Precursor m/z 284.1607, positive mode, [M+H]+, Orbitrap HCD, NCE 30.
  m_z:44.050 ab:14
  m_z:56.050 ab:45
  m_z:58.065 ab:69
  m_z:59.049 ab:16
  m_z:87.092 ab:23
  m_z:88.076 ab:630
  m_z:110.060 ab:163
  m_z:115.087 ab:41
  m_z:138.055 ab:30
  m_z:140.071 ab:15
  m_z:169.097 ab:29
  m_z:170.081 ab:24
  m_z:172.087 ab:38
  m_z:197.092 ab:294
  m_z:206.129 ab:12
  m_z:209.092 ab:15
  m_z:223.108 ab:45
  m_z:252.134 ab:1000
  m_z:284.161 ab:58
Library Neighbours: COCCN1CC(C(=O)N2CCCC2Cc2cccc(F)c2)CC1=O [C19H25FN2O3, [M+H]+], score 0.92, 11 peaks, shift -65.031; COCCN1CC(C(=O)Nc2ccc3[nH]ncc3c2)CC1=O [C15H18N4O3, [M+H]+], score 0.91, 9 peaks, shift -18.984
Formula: C13H21N3O4
Precursor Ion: C13H22N3O4+
Fragments: 252.134 C12H18N3O3+, 197.092 C9H13N2O3+, 88.076 C4H10NO+
Neutral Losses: CH4O (methanol) to 252.134
Groups: amide, lactam, methoxy
Smiles: COCCN1CC(C(=O)N2CCCNC(=O)C2)CC1=O
